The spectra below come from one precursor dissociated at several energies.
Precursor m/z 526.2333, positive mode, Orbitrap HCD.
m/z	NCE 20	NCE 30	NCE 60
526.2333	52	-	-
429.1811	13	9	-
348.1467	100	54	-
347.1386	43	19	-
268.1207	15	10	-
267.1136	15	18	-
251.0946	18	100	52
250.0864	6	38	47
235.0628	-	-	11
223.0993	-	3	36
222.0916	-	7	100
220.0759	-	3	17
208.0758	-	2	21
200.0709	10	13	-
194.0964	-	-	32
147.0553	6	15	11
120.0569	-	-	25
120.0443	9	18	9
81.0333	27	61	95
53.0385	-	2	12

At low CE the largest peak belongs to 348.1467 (C21H20N2O3+); by high CE, 222.0916 (C15H12NO+) is largest.
ADDUCT	[M+H]+
FRAGMENTS	429.1811 C26H25N2O4+, 348.1467 C21H20N2O3+, 347.1386 C21H19N2O3+, 268.1207 C16H16N2O2+, 267.1136 C16H15N2O2+, 251.0946 C16H13NO2+, 250.0864 C16H12NO2+, 235.0628 C15H9NO2+
FORMULA	C31H31N3O5
CLASS	Organoheterocyclic compounds > Diazanaphthalenes > Benzodiazines
SMILES	COc1ccc(C2Nc3ccccc3C(=O)N2Cc2ccco2)cc1COc1c(C)cc(NC(C)=O)cc1C
